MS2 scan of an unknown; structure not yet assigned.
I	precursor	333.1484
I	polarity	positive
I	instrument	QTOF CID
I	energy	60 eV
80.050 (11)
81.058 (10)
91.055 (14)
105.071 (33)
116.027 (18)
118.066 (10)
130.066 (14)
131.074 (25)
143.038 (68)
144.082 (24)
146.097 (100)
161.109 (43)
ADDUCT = [M+H]+
NEUTRAL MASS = 332.1404
PRECURSOR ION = C17H22ClN4O+
FRAGMENTS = 146.097 C10H12N+; 143.038 C6H8ClN2+; 131.074 C9H9N+
FORMULA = C17H21ClN4O
RDBE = 9
GROUPS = amide; pyridine; pyrazole; aryl chloride
NAME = 2-(4-chloro-3,5-dimethyl-1H-pyrazol-1-yl)-N-[(5,6,7,8-tetrahydroquinolin-2-yl)methyl]acetamide
SMILES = Cc1nn(CC(=O)NCc2ccc3c(n2)CCCC3)c(C)c1Cl
